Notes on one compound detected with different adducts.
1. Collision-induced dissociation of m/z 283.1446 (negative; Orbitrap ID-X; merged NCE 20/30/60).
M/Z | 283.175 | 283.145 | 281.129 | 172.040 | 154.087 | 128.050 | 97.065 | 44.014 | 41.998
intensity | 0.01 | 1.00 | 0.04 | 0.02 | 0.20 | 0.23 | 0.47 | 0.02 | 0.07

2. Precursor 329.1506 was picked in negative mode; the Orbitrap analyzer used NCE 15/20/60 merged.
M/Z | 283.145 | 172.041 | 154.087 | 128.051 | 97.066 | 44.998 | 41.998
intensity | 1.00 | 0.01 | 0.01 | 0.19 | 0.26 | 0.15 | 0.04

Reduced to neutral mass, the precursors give 284.1519 from 283.1446 as [M-H]-, 284.1524 from 329.1506 as [M+HCOO]-.
- Elemental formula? C17H20N2O2
- Major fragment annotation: from the [M+HCOO]- precursor, 283.145 C17H19N2O2-, 128.051 C9H6N-, 97.066 C6H9O-, 41.998 CNO-
- SMILES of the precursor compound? O=C(NCC1(CO)CCCC1)c1ccnc2ccccc12
